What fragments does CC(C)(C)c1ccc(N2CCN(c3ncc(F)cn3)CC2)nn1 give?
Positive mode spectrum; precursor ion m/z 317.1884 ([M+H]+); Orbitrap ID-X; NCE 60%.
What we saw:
178.1337 : 100 C10H16N3+
163.1101 : 82
140.0616 : 63 C6H7FN3+
148.0866 : 29 C8H10N3+
162.1024 : 15 C9H12N3+
166.0772 : 15 C8H9FN3+
57.0696 : 11 C4H9+
122.0709 : 8 C6H8N3+
317.1885 : 7 C16H22FN6+
301.1578 : 7 C15H18FN6+
302.1653 : 6 C15H19FN6+
152.0615 : 6 C7H7FN3+
189.1258 : 6
113.0506 : 6
204.1494 : 5 C12H18N3+
98.0397 : 5
150.1024 : 4 C8H12N3+
179.0727 : 4 C8H8FN4+
114.0459 : 3 C4H5FN3+
122.0833 : 3
